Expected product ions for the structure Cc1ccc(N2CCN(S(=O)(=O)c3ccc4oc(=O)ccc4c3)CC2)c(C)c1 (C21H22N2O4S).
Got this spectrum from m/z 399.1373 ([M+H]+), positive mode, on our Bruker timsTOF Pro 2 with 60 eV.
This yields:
strong (>30%): 148.113 [C10H14N+]
medium (5-30%): 133.089 [C9H11N+] 132.081 [C9H10N+]
Ion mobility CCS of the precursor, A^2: 197.6
